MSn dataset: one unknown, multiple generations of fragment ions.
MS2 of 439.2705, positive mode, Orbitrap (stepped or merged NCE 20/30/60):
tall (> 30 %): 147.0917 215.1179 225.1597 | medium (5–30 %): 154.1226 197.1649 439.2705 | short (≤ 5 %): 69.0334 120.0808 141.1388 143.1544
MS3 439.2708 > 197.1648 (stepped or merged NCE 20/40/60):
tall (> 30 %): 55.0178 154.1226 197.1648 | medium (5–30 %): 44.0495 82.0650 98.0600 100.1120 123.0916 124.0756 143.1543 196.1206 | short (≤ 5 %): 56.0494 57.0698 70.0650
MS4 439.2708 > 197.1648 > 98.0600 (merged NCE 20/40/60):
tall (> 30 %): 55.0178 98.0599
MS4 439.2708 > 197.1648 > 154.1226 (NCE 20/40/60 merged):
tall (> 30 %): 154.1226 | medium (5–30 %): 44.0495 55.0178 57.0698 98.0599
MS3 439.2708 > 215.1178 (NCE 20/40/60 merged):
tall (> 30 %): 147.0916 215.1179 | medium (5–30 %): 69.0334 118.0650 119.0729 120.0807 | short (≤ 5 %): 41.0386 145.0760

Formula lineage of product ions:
C25H35N4O3+ -(C14H14N2O2)-> C11H21N2O+ -(C6H13N)-> C5H8NO+
C25H35N4O3+ -(C14H14N2O2)-> C11H21N2O+ -(C2H5N)-> C9H16NO+
C25H35N4O3+ -(C12H20N2O2)-> C13H15N2O+
Determine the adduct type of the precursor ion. [M+H]+
Suggest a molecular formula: C25H34N4O3
In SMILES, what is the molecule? CCCCN1CCN(C(=O)C2CC(=O)N(c3ccc4c(c3)CCN4C(=O)C3CC3)C2)CC1
Proper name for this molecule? 4-(4-BUTYLPIPERAZINE-1-CARBONYL)-1-(1-CYCLOPROPANECARBONYL-2,3-DIHYDRO-1H-INDOL-5-YL)PYRROLIDIN-2-ONE
